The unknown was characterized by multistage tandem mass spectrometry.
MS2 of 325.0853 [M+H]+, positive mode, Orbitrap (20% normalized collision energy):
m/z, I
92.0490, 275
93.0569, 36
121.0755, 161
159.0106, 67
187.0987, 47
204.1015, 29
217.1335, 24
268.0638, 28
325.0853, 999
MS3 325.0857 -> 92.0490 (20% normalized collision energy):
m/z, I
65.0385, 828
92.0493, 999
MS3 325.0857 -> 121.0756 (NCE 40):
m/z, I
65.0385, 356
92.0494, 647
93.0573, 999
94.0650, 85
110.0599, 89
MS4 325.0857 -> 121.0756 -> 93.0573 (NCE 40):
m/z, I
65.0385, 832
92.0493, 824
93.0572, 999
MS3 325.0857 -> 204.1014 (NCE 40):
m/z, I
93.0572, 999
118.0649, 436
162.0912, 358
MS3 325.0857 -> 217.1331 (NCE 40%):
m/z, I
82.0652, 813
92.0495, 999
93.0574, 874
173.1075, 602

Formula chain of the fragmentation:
C14H17N2O5S+ -(C8H11NO5S)-> C6H6N+
C14H17N2O5S+ -(C7H8O5S)-> C7H9N2+ -(CH2N)-> C6H7N+
- Neutral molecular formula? C14H16N2O5S
- Identify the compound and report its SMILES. Cc1cc(S(=O)(=O)N(CC(=O)O)Cc2cccnc2)c(C)o1
